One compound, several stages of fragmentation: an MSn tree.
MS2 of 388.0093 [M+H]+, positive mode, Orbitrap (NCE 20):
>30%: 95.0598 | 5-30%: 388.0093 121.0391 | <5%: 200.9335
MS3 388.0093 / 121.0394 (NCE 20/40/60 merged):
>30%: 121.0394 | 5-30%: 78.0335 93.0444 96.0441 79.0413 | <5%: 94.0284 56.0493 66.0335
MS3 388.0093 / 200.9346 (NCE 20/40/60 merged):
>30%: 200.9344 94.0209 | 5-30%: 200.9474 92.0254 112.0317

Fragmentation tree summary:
C17H12BrFN3O2+, minus C11H7BrFNO gives C6H5N2O+
C17H12BrFN3O2+, minus C10H9N3O gives C7H3BrFO+
{"formula": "C17H11BrFN3O2", "smiles": "O=C(Nc1cccnc1)c1cc(C(=O)c2c(F)cccc2Br)c[nH]1", "name": "ERK5-IN-2"}
